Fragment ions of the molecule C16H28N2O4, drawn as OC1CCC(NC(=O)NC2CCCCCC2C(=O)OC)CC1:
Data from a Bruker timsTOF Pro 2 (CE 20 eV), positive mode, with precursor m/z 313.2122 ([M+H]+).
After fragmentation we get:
mz,intensity,formula
95.086,3,C7H11+
116.107,5,C6H14NO+
123.080,2,C8H11O+
140.107,21,C8H14NO+
155.107,4,C9H15O2+
172.134,100,C9H18NO2+
281.186,15,C15H25N2O3+
313.212,10,C16H29N2O4+
CCS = 177.6
